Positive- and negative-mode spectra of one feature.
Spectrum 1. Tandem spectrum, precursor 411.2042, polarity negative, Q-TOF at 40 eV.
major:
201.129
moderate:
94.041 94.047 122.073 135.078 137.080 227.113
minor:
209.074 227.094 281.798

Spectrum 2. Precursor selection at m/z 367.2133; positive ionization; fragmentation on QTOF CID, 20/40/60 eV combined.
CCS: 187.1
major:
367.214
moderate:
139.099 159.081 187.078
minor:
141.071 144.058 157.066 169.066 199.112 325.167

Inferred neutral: 366.2060 from 411.2042 as [M+HCOO]-; 366.2060 from 367.2133 as [M+H]+
What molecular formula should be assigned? C21H26N4O2
Fragment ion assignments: from the [M+H]+ precursor, 199.112 C14H15O+, 187.078 C12H11O2+, 159.081 C11H11O+, 141.071 C11H9+, 139.099 C6H11N4+
Propose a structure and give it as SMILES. CC(C)c1ccc2c(c1)C1(CCO2)CC1C(=O)N1CCn2cnnc2C1C
